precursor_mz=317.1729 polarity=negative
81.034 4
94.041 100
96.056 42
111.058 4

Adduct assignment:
[M-H]-
Monoisotopic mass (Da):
318.1804
Formula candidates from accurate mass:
C15H22N6O2 (-0.8 ppm), C17H31ClOS (+5.5 ppm), C13H27N4O3P (-6.0 ppm); 23 CHNOPSFCl formulas within 10 ppm
Formula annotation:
C15H22N6O2
Annotate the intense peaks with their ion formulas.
111.058 C5H7N2O-; 96.056 C4H6N3-; 94.041 C4H4N3-; 81.034 C5H5O-
2D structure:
CCn1cc(OC2CCCC2NC(=O)Cc2cnnn2C)cn1
MS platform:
Bruker timsTOF Pro 2
CE:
60 eV
CCS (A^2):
174.8
